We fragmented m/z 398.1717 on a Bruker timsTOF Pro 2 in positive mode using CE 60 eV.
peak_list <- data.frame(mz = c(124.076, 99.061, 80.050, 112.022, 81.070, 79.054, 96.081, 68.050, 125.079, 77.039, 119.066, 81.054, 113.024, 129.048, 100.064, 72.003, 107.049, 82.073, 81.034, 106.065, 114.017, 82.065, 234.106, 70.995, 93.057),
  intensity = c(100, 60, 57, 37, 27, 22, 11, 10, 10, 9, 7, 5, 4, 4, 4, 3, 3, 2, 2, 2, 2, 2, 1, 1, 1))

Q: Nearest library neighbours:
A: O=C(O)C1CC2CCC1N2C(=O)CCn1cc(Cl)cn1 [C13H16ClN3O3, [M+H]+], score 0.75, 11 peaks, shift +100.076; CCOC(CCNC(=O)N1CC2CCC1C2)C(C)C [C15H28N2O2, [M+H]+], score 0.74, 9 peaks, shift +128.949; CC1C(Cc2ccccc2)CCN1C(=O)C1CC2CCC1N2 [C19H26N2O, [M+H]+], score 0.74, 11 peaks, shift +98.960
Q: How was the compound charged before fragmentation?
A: [M+H]+
Q: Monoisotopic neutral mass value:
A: 397.1636
Q: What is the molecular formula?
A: C19H25F2N3O2S
Q: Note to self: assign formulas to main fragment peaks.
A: 124.076 C7H10NO+; 112.022 C5H6NS+; 99.061 C6H8F+; 81.070 C6H9+; 80.050 C5H6N+
Q: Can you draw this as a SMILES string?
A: Cc1csc(CNC(=O)C2CC3CCC2N3C(=O)C2CCC(F)(F)CC2)n1
